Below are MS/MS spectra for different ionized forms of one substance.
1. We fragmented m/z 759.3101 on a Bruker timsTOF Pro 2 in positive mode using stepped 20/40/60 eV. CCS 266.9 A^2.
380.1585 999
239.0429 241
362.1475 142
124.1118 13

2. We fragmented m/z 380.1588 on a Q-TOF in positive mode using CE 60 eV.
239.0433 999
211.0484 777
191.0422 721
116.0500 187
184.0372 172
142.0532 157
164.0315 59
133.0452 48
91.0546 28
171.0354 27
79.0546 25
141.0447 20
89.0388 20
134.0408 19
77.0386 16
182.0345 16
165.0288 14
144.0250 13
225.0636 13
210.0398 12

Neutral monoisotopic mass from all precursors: 379.1514 from 759.3101 as [2M+H]+, 379.1515 from 380.1588 as [M+H]+.
Question: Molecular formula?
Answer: C19H20F3N3O2
Question: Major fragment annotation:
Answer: from the [M+H]+ precursor, 239.0433 C11H6F3N2O+; 211.0484 C10H6F3N2+; 116.0500 C8H6N+
Question: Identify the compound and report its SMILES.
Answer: c1(C(F)(F)F)ccn(-c2ccc(C(=O)N3CC4CCC(O)CC4C3)cc2)n1
Question: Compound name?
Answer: 2-{4-[3-(trifluoromethyl)-1H-pyrazol-1-yl]benzoyl}-octahydro-1H-isoindol-5-ol
